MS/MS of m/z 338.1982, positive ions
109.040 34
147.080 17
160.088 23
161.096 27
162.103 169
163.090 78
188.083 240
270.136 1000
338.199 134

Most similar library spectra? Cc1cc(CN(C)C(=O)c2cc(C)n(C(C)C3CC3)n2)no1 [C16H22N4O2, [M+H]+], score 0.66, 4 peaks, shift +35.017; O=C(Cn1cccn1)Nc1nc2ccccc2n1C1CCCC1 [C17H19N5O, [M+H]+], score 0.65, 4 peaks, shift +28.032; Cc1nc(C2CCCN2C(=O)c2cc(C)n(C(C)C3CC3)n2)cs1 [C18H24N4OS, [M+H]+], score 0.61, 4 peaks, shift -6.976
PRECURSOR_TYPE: [M+H]+
Q: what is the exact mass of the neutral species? 337.1903
Formula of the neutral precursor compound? C19H23N5O
Parent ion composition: C19H24N5O+
Assign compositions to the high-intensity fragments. 270.136 C14H16N5O+, 188.083 C10H10N3O+, 162.103 C9H12N3+, 109.040 C5H5N2O+
Title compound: 1-cyclopentyl-N-(1,2-dimethyl-1H-1,3-benzodiazol-5-yl)-5-methyl-1H-pyrazole-4-carboxamide
Annotated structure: Cc1c(C(=O)Nc2ccc3c(c2)nc(C)n3C)cnn1C1CCCC1
MS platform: Bruker timsTOF Pro 2
Collision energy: 40 eV
Collision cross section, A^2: 195.6
